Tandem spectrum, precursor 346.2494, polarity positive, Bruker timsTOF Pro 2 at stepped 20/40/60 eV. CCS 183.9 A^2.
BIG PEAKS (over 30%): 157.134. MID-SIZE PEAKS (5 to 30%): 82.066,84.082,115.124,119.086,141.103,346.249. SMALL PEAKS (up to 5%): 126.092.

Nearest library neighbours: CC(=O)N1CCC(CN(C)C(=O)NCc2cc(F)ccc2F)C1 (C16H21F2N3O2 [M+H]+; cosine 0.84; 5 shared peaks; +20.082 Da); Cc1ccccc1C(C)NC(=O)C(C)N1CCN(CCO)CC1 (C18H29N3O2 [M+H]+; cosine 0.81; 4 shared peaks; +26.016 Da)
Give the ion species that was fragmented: [M+H]+
Monoisotopic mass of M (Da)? 345.2416
Empirical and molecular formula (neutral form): C20H31N3O2
Deduce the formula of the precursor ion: C20H32N3O2+
Annotated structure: CC(=O)N1CCC(CN(C)C(=O)NC(C)Cc2cc(C)cc(C)c2)C1
What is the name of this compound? 3-[(1-acetylpyrrolidin-3-yl)methyl]-1-[1-(3,5-dimethylphenyl)propan-2-yl]-3-methylurea
